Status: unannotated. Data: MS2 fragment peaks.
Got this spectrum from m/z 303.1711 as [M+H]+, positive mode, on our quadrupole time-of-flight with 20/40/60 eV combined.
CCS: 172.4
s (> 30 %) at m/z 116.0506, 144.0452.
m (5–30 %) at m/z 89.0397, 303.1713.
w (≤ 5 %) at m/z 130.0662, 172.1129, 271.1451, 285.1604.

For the [M+H]+ case the neutral comes to 303.1711 - 1.0073 = 302.1638 Da.
Of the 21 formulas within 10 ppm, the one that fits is C17H22N2O3 (+2.6 ppm, RDBE 8).
Main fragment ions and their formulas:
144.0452 C9H6NO+, loss of C8H17NO2
116.0506 C8H6N+, loss of C9H17NO3
With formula C17H22N2O3, the structure that explains the spectrum is COCC1CN(C(=O)c2ccc3[nH]ccc3c2)CC(C)(C)O1.
